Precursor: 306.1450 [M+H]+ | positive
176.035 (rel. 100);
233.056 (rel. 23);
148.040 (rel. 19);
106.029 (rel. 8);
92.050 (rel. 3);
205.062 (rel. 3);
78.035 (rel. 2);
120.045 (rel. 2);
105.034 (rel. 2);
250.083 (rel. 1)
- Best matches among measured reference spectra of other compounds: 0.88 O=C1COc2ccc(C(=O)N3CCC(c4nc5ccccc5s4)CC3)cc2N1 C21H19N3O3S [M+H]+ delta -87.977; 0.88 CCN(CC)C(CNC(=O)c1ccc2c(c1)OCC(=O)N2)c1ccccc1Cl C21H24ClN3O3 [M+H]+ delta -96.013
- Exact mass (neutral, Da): 305.1376
- What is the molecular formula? C15H19N3O4
- Major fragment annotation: 233.056 C11H9N2O4+, 205.062 C10H9N2O3+, 176.035 C9H6NO3+, 148.040 C8H6NO2+, 106.029 C6H4NO+, 92.050 C6H6N+
- Resolved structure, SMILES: CC(C)(C)NC(=O)CNC(=O)c1ccc2c(c1)NC(=O)CO2
- Instrument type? Bruker timsTOF Pro 2
- Collision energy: 20/40/60 eV combined
- CCS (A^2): 251.2
